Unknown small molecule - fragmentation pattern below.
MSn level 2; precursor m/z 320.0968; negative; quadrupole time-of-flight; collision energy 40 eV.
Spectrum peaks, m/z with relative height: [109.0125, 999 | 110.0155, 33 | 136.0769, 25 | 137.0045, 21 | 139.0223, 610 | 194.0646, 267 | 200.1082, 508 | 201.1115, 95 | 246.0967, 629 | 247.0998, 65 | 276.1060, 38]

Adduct [M-H]- -> M = 320.0968 + 1.0073 = 321.1041 Da
Of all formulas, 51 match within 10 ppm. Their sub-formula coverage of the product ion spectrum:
C9H19N7O2S2 -0.3 ppm, 100%
C16H19NO4S +1.9 ppm, 100%
C12H18F2N3O3P -4.1 ppm, 100%
C10H20N5O3PS +5.1 ppm, 100%
C9H16FN7O3S +6.7 ppm, 100%
Fragments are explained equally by C16H19NO4S and C9H19N7O2S2; identified formula C16H19NO4S (+1.9 ppm, RDBE 8).
Consistent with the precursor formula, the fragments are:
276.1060 C15H18NO2S-, loss of carbon dioxide (CO2)
246.0967 C14H16NOS-, loss of C2H2O3
194.0646 C10H12NOS-, loss of C6H6O3
139.0223 C7H7OS-, loss of C9H11NO3
109.0125 C6H5S-, loss of C10H13NO4
Conclusion: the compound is C1CC2CN(C(=O)c3cc4c(s3)CCOC4)C(C(=O)O)C2C1, formula C16H19NO4S.
